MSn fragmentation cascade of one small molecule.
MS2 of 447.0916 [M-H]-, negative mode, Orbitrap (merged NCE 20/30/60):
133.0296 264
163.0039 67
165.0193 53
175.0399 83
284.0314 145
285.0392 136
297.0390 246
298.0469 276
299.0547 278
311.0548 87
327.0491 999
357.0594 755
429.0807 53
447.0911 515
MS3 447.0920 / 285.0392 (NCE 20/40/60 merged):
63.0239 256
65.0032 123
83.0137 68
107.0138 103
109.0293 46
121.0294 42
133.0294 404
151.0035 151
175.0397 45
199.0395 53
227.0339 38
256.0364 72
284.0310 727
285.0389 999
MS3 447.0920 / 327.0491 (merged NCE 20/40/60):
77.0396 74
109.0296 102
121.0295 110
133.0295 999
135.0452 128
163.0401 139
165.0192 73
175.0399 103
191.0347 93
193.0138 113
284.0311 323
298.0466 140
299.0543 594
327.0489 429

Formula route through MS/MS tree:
C21H19O11-, minus C6H10O5 gives C15H9O6-
C21H19O11-, minus C4H8O4 gives C17H11O7-
Formula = C21H20O11
Smiles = O=c1cc(-c2ccc(O)c(O)c2)oc2c(C3OC(CO)C(O)C(O)C3O)c(O)cc(O)c12
Name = Orientin
Reported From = Passiflora incarnata, Vitex polygama, Trollius chinensis and 90 more
